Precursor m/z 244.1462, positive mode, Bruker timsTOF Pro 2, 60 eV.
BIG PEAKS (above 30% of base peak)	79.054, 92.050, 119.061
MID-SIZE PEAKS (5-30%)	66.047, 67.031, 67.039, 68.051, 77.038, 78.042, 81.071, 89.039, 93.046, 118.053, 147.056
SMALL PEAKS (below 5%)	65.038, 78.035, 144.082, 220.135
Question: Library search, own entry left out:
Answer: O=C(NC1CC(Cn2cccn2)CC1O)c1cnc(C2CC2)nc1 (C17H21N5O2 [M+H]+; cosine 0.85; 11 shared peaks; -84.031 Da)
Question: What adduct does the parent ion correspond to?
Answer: [M+H-CH3OH]+
Question: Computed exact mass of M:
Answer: 275.1634
Question: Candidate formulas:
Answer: C13H26NO3P (+0.4 ppm), C12H25N3O2S (-5.9 ppm), C15H21N3O2 (+6.4 ppm); 10 CHNOPSFCl formulas within 10 ppm
Question: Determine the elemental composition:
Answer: C15H21N3O2
Question: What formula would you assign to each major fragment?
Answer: 147.056 C8H7N2O+, 119.061 C7H7N2+, 118.053 C7H6N2+, 93.046 C5H5N2+, 92.050 C6H6N+, 81.071 C6H9+, 79.054 C6H7+, 77.038 C6H5+
Question: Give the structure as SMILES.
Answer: COCC1(CCNC(=O)c2cnc(C3CC3)nc2)CC1
